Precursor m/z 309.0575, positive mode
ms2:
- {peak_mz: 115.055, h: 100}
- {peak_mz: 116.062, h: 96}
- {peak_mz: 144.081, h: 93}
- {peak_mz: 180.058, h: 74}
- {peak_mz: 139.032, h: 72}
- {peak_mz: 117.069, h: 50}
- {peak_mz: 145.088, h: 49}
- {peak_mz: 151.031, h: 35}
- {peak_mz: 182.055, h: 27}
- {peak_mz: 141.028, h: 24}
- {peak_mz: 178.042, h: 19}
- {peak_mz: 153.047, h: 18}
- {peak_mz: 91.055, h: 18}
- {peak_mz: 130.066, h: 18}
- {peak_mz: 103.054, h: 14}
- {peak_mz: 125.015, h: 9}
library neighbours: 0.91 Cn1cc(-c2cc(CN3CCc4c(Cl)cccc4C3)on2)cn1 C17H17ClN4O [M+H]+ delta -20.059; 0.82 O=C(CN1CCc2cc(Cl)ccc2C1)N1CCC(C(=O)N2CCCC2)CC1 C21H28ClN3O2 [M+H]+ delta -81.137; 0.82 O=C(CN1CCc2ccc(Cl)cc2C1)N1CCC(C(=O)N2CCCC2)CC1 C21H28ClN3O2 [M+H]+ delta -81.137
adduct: [M+H]+
neutral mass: 308.0499
candidate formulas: C13H13ClN4OS (+1.2 ppm), C10H20Cl2FO3P (-2.9 ppm), C11H17O6PS (+6.1 ppm); 82 CHNOPSFCl formulas within 10 ppm
formula: C13H13ClN4OS
smiles: s1cnnc1NC(=O)CN1CCc2ccc(Cl)cc2C1
instrument: Bruker timsTOF Pro 2
collision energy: 60 eV
ccs: 171.0
